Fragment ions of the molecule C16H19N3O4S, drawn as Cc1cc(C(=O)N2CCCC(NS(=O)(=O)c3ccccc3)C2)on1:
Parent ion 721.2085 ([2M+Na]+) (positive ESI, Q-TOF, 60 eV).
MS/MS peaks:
82.0284:3[C4H4NO+] 110.0244:4[C5H4NO2+] 179.0819:3[C9H11N2O2+] 193.0976:65[C10H13N2O2+] 372.0990:100[C16H19N3NaO4S+]
